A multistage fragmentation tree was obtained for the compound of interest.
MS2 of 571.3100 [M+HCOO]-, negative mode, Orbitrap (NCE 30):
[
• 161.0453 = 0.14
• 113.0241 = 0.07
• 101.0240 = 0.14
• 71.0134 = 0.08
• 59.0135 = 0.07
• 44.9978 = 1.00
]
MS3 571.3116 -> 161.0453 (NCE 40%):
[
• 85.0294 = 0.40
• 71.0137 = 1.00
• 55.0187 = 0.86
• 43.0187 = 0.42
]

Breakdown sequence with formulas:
C29H47O11- -(C23H38O6)-> C6H9O5-
1. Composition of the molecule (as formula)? C28H46O9
2. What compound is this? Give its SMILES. CC(=O)OC(COC1OC(CO)C(O)C(O)C1O)C1(C)C=C2CCC3C(C)(C)C(O)CCC3(C)C2CC1
